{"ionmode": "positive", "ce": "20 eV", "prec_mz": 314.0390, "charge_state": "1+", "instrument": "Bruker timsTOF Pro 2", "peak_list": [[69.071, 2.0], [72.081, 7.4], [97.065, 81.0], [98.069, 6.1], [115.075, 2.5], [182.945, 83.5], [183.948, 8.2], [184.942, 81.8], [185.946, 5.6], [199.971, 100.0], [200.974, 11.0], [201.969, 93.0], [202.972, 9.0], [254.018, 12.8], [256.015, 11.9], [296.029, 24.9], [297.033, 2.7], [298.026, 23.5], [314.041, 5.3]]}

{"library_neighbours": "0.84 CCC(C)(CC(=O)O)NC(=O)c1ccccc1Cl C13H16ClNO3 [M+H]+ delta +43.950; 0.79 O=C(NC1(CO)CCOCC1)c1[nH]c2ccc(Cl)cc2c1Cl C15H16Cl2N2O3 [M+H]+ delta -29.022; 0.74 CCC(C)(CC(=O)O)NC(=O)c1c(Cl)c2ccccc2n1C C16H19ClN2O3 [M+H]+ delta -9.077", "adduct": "[M+H]+", "formula": "C13H16BrNO3", "smiles": "CCC(C)(CC(=O)O)NC(=O)c1ccccc1Br"}
